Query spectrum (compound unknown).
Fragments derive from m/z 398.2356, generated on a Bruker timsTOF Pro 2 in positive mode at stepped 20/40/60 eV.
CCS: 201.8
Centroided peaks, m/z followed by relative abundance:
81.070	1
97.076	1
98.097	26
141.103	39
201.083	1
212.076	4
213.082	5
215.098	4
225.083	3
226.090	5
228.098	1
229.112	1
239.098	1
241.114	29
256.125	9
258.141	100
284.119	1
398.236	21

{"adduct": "[M+H]+", "formula": "C22H28FN5O", "smiles": "O=C(NC1CCCCNC1)N1CCC(c2nccc(-c3ccc(F)cc3)n2)CC1"}
